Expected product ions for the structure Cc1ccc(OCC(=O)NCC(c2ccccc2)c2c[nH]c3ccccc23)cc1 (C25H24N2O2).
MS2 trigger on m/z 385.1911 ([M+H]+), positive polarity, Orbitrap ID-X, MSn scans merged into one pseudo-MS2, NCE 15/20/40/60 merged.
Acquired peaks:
STRONG, 30-100%	91.0541 [C7H7+]	103.0541 [C8H7+]	121.0647 [C8H9O+]	132.0807 [C9H10N+]	220.1120 [C16H14N+]	268.1329 [C17H18NO2+]
MEDIUM, 5-30%	51.0229	65.0385 [C5H5+]	77.0385 [C6H5+]	93.0697 [C7H9+]	95.0490 [C6H7O+]	105.0697 [C8H9+]	109.0647 [C7H9O+]	115.0542 [C9H7+]	117.0697	119.0602	120.0807 [C8H10N+]	142.0651 [C10H8N+]	204.0808 [C15H10N+]	205.0885 [C15H11N+]
